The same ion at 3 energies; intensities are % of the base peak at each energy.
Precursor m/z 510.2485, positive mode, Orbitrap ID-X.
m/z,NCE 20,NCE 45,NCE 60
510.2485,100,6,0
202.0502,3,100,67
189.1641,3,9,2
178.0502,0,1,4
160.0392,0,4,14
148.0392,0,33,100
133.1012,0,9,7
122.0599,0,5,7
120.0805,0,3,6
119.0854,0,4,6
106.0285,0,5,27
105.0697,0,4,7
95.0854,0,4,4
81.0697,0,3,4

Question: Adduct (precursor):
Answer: [M+H]+
Question: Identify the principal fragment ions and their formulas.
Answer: 202.0502 C11H8NO3+, 160.0392 C9H6NO2+
Question: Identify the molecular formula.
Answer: C29H35NO7
Question: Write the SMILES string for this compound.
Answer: CC(=O)OCC1(C)C(OC(C)=O)CCC2(C)C3Cc4c(cc(-c5cccnc5)oc4=O)OC3(C)CCC12
Question: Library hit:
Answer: Pyripyropene O
Question: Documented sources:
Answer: Aspergillus fumigatus
